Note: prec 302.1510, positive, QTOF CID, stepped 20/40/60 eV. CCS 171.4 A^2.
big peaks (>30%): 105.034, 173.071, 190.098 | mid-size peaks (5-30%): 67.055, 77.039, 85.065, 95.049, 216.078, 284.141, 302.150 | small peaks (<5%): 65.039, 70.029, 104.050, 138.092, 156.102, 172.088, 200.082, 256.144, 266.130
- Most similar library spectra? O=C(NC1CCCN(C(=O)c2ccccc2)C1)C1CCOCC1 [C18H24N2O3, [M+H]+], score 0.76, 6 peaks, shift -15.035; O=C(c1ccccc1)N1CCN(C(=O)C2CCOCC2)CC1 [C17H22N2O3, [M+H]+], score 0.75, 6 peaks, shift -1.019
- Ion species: [M+H]+
- Exact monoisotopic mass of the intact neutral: 301.1426
- Formula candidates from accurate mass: C13H20FN3O4 (-0.2 ppm), C8H21ClFN7O2 (+2.6 ppm), C16H19N3O3 (+3.6 ppm), C11H20ClN7O (+6.4 ppm); 30 CHNOPSFCl formulas within 10 ppm
- What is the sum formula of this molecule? C16H19N3O3
- Which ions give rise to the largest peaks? 284.141 C16H18N3O2+; 216.078 C11H10N3O2+; 190.098 C10H12N3O+; 173.071 C10H9N2O+; 95.049 C6H7O+; 85.065 C5H9O+; 77.039 C6H5+; 67.055 C5H7+
- Record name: 1-hydroxy-N-[1-(5-phenyl-1,2,4-oxadiazol-3-yl)ethyl]cyclopentane-1-carboxamide
- Structure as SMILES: CC(NC(=O)C1(O)CCCC1)c1noc(-c2ccccc2)n1
